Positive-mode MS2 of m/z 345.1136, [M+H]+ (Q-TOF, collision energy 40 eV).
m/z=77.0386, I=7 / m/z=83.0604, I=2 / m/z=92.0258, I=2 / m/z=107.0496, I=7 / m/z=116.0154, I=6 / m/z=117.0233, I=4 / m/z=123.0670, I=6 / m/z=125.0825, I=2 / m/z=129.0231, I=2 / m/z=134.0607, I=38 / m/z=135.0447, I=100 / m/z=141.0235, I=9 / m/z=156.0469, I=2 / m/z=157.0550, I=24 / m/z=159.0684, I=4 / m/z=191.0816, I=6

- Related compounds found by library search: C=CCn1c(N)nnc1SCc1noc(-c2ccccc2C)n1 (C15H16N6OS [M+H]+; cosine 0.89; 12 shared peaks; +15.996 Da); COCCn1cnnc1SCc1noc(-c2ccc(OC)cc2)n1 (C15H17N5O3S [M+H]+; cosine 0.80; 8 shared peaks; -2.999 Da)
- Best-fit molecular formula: C15H16N6O2S
- Which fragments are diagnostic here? 77.0386 = phenyl
- Annotated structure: C1CC1n1c(N)nnc1SCc1noc(-c2ccc(OC)cc2)n1
